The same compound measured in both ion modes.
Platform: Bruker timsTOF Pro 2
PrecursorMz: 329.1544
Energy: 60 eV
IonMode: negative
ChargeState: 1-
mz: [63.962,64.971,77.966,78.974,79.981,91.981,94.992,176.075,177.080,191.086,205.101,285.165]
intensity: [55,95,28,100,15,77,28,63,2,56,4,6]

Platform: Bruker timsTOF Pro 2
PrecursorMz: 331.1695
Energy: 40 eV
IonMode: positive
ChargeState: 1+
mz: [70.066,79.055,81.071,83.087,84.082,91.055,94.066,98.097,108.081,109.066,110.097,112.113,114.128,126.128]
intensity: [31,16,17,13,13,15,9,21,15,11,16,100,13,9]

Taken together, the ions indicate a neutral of 330.1617 from 329.1544 as [M-H]-, 330.1622 from 331.1695 as [M+H]+.
Q: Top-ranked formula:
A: C15H26N2O4S
Q: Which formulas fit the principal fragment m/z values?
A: from the [M+H]+ precursor, 112.113 C7H14N+; 110.097 C7H12N+; 98.097 C6H12N+; 81.071 C6H9+; 70.066 C4H8N+
Q: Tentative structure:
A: OC(=O)C1CN(S(=O)(=O)N2CCC(CC)CC2)CC1C1CC1
